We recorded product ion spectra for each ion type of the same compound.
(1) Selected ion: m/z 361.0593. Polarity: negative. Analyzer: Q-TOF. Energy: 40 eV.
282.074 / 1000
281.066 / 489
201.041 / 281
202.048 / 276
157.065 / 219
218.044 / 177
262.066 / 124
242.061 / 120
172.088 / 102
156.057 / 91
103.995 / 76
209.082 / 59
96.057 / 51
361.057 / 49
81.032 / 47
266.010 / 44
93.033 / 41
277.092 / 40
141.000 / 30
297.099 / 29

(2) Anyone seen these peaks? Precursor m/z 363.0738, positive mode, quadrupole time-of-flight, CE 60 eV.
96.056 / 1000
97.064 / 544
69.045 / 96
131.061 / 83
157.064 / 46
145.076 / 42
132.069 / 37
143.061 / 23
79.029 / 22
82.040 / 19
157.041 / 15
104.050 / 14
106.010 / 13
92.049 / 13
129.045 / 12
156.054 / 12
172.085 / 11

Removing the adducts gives 362.0666 from 361.0593 as [M-H]-, 362.0665 from 363.0738 as [M+H]+.
Q: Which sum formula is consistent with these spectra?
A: C13H13F3N4O3S
Q: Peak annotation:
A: from the [M+H]+ precursor, 96.056 C4H6N3+; 69.045 C3H5N2+
Q: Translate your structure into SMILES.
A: Cn1ccc(NS(=O)(=O)c2ccc(C(=O)NCC(F)(F)F)cc2)n1
Q: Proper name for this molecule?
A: 4-[(1-methyl-1H-pyrazol-3-yl)sulfamoyl]-N-(2,2,2-trifluoroethyl)benzamide
